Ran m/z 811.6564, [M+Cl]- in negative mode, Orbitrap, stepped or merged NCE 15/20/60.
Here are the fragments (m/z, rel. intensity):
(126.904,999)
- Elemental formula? C15H11I4NO4
- Which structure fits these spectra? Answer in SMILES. NC(Cc1cc(I)c(Oc2cc(I)c(O)c(I)c2)c(I)c1)C(=O)O
- State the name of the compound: L-thyroxine
